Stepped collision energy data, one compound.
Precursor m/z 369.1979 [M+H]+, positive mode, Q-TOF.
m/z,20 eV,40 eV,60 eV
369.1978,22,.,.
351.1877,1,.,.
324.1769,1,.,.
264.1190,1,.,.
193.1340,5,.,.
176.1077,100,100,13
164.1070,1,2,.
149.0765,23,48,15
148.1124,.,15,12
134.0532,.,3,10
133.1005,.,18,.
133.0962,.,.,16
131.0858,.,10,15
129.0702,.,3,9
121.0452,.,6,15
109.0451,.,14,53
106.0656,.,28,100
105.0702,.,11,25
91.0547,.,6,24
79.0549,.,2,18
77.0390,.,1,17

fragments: 149.0765 C10H10F+; 148.1124 C10H14N+; 133.1005 C10H13+; 131.0858 C10H11+; 121.0452 C8H6F+; 109.0451 C7H6F+; 106.0656 C7H8N+; 91.0547 C7H7+
formula: C22H25FN2O2
smiles: CC(C)C(=O)Nc1cccc(CNC(=O)C2(c3cccc(F)c3)CCC2)c1
name: 1-(3-fluorophenyl)-N-{[3-(2-methylpropanamido)phenyl]methyl}cyclobutane-1-carboxamide
